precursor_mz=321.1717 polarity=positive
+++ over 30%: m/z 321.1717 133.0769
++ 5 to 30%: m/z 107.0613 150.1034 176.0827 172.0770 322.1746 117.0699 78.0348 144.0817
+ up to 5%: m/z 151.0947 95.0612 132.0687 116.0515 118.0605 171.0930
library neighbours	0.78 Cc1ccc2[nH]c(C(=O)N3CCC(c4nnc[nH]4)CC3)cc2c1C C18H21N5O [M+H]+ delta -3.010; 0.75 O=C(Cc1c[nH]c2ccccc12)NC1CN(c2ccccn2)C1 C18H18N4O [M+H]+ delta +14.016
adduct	[M+H]+
candidate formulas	C19H20N4O (+2.2 ppm), C11H21F5N4O (+2.7 ppm), C15H25FO6 (+2.8 ppm); 30 CHNOPSFCl formulas within 10 ppm
formula	C19H20N4O
groups	amide; benzene ring; pyridine; indole
smiles	CCc1cccc2[nH]c(C(=O)NC3CN(c4ccccn4)C3)cc12
name	4-ethyl-N-[1-(pyridin-2-yl)azetidin-3-yl]-1H-indole-2-carboxamide
instrument	Bruker timsTOF Pro 2
collision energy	stepped 20/40/60 eV
ccs	187.4
